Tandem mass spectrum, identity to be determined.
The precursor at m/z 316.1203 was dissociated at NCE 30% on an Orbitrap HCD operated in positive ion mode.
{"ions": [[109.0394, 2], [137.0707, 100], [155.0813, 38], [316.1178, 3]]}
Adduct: [M+H]+
Neutral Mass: 315.1132
Fragments: 137.0707 C7H9N2O+
Formula: C15H14FN5O2
Rdbe: 11
Smiles: CCn1nc(C(=O)Nc2nnc(-c3ccc(F)cc3)o2)cc1C
